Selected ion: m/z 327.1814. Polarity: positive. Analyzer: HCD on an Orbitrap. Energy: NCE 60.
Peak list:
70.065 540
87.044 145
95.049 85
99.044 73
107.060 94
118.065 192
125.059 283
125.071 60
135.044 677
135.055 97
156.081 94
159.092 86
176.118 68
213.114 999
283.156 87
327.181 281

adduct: [M+H]+
formula: C18H22N4O2
smiles: Cc1cccc(-c2nnc(C)c(N3CCC4(CC3)OCCO4)n2)c1
